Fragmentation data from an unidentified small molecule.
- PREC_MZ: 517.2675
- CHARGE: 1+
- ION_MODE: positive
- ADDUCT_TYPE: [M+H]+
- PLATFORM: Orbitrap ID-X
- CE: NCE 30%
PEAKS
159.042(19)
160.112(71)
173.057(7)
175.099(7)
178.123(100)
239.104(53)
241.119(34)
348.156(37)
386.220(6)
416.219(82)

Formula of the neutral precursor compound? C29H35F3N2O3
What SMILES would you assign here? CCc1cc(C(C)=NOCc2ccc(C3CCCCC3)c(C(F)(F)F)c2)ccc1CN1CC(C(=O)O)C1
Best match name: Siponimod
